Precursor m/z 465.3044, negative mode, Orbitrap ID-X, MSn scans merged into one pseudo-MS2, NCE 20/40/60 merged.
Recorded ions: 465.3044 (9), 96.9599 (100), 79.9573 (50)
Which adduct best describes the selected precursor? [M-H]-. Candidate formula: C27H46O4S. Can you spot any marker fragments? 96.9599 = hydrogen sulfate, 79.9573 = SO3 radical anion. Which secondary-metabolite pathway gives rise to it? Terpenoids; Steroids. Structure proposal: C(CC(C)C)CC(C)C1CCC2C3CC=C4CC(OS(=O)(=O)O)CCC4(C)C3CCC12C. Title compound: Cholesterol sulfate. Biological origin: Homo sapiens.
